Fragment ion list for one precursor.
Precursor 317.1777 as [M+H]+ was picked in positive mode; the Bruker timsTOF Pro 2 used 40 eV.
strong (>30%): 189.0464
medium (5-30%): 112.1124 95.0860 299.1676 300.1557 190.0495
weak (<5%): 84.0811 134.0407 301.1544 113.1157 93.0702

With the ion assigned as [M+H]+, the free molecule has mass 317.1777 - 1.0073 = 316.1704.
Searched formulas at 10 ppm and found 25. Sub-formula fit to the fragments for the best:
C17H21FN4O +1.5 ppm, 85%
C20H20N4 +5.1 ppm, 76%
C10H18F2N10 +6.4 ppm, 77%
Unlike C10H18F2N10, C17H21FN4O can explain m/z 299.1676, namely as C17H20FN4+.
Top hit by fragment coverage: C17H21FN4O [+1.5 ppm, RDBE 9]
MS2 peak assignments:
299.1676 C17H20FN4+, loss of water (H2O)
189.0464 C10H6FN2O+, loss of C7H16N2
112.1124 C7H14N+, loss of C10H8FN3O
95.0860 C7H11+, loss of C10H11FN4O
84.0811 C5H10N+, loss of C12H12FN3O; tetrahydropyridinium (piperidine type)
Candidate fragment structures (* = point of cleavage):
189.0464 *C(=O)c1ccn(-c2ccccc2F)n1
The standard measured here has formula C17H21FN4O and structure CC(N)C1CCCCN1C(=O)c1ccn(-c2ccccc2F)n1.
